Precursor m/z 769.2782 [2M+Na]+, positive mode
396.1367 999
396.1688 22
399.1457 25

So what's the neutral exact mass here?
373.1460
What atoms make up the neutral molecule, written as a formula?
C19H23N3O3S
Calculated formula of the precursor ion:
C38H46N6NaO6S2+
Which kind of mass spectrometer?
Bruker timsTOF Pro 2
CE:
40 eV
Collision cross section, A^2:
256.9
